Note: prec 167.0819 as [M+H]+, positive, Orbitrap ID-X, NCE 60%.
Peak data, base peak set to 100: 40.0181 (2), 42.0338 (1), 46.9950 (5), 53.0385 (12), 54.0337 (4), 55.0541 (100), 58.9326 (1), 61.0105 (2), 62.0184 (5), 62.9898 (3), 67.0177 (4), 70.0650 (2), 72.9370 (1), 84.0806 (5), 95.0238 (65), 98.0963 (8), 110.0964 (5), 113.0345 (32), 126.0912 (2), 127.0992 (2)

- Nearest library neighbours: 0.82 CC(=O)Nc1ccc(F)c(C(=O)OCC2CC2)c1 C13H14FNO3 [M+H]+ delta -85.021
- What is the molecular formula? C8H10N2O2
- Annotated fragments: 113.0345 C4H5N2O2+, 95.0238 C4H3N2O+, 55.0541 C4H7+, 53.0385 C4H5+
- Proposed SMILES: c1cc(C(=O)O)n(CC2CC2)n1
